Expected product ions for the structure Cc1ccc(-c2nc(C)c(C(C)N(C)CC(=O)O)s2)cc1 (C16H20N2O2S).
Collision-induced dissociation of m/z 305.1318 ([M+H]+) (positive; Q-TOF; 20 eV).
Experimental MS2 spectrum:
>30%: [116.071 [C5H10NO2+], 190.069 [C11H12NS+], 305.132 [C16H21N2O2S+]]
5-30%: [192.066]
<5%: [216.084 [C13H14NS+]]
Ion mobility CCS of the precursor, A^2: 173.9
